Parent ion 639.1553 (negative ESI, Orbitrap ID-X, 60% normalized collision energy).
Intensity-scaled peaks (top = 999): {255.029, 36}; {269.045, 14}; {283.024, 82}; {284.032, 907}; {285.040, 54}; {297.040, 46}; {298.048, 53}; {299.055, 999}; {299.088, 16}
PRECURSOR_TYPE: [M+HCOO]-. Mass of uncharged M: 594.1585. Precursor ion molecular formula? C28H31O17-. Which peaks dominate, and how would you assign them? 299.055 C16H11O6-; 298.048 C16H10O6-; 285.040 C15H9O6-; 284.032 C15H8O6-; 283.024 C15H7O6-. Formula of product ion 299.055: C16H11O6-. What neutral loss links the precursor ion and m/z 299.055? C12H20O11. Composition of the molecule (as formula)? C27H30O15. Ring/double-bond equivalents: 13. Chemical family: Flavonoids. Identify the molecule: 3'-Methoxyapiin. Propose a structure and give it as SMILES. COc1cc(-c2cc(=O)c3c(O)cc(OC4OC(CO)C(O)C(O)C4OC4OCC(O)(CO)C4O)cc3o2)ccc1O. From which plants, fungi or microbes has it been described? Apium graveolens.
